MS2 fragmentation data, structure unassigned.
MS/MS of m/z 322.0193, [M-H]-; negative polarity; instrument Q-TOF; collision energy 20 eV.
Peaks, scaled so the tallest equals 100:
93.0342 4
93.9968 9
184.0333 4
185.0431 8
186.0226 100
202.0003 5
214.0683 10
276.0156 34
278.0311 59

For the [M-H]- case the neutral comes to 322.0193 + 1.0073 = 323.0266 Da.
The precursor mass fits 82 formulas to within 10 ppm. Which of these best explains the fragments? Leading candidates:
C7H16ClFN3O4PS -1.8 ppm, 98%
C9H13F4NO3S2 -2.2 ppm, 98%
C11H11F2NO6S -2.9 ppm, 100%
C15H12ClFNO2P -3.9 ppm, 97%
C14H13NO4S2 -6.3 ppm, 98%
Fragment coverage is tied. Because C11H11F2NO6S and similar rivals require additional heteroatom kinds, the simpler C14H13NO4S2 is chosen (-6.3 ppm; RDBE 9).
Formulas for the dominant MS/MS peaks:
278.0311 C13H12NO2S2-, loss of carbon dioxide (CO2)
276.0156 C13H10NO2S2-, loss of formic acid (or H2O + CO) (CH2O2)
202.0003 C7H8NO2S2-, loss of C7H4O2
185.0431 C12H9S-, loss of C2H3NO4S
184.0333 C12H8S-, loss of C2H4NO4S
93.9968 CH4NO2S-, loss of C13H8O2S
93.0342 C6H5O-, loss of C8H7NO3S2
Substructure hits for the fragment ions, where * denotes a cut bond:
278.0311 *c1ccccc1Sc1ccc(S(=O)(=O)NC)cc1
276.0156 *c1ccccc1Sc1ccc(S(=O)(=O)NC)cc1
202.0003 *Sc1ccc(S(=O)(=O)NC)cc1
185.0431 *c1ccc(Sc2ccccc2*)cc1
These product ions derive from CNS(=O)(=O)c1ccc(Sc2ccccc2C(=O)O)cc1, molecular formula C14H13NO4S2.
Heads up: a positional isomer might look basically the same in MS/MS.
